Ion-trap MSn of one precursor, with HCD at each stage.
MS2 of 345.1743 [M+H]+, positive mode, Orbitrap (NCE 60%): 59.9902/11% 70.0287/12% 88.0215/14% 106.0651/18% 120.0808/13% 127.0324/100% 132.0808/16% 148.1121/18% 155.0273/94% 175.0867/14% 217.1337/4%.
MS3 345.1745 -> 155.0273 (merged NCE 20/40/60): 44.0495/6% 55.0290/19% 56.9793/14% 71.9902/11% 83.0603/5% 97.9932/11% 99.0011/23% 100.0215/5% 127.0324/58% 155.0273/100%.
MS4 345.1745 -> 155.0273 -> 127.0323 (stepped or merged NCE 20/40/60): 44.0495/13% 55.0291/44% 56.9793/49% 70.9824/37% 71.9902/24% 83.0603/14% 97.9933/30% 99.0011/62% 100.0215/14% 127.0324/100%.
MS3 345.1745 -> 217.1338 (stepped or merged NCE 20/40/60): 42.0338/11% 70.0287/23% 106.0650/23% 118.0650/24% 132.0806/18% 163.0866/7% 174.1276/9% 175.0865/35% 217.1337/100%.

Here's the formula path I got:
C18H25N4OS+ -(C12H18N2)-> C6H7N2OS+ -(CO)-> C5H7N2S+
C18H25N4OS+ -(C5H8N2S)-> C13H17N2O+
formula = C18H24N4OS
smiles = CCNc1ncc(C(=O)N2CCN(c3ccccc3)CC2CC)s1
